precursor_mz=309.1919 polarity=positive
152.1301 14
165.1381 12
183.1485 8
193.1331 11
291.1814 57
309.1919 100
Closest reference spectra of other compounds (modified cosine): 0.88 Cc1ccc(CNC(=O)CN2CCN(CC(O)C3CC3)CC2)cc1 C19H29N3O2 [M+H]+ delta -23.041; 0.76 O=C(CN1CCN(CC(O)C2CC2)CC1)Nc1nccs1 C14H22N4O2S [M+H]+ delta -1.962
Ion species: [M+H]+
neutral_monoisotopic_mass: 308.1848
Formulas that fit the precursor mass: C15H24N4O3 (-0.7 ppm), C9H25N8O2P (+2.6 ppm), C15H27ClF2N2 (+5.0 ppm); 8 CHNOPSFCl formulas within 5 ppm
Composition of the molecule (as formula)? C15H24N4O3
Annotate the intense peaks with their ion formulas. 291.1814 C15H23N4O2+; 193.1331 C11H17N2O+; 183.1485 C10H19N2O+; 165.1381 C10H17N2+; 152.1301 C9H16N2+
Annotated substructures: amide, alcohol, tertiary amine, piperazine
Structure, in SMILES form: C1CN(CC(O)C2CC2)CCN1CC(=O)Nc1cc(C)on1
MS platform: Orbitrap ID-X
CE: 20% (normalized)
